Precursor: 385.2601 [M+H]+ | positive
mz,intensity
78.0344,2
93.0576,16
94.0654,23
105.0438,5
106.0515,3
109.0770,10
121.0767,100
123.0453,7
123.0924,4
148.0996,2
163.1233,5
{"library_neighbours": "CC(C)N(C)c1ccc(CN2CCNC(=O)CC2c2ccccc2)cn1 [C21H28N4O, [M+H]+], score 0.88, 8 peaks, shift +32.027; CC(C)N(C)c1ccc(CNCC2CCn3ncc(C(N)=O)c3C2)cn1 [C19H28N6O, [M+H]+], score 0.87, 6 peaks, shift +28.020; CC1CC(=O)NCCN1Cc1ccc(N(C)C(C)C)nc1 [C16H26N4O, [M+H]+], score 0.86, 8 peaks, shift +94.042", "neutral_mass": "384.2525", "formula": "C22H32N4O2", "smiles": "Cc1cc(C(=O)NC2CCN(Cc3ccc(N(C)C(C)C)nc3)CC2)c(C)o1", "instrument": "Bruker timsTOF Pro 2", "collision_energy": "60 eV", "ccs": "209.5"}
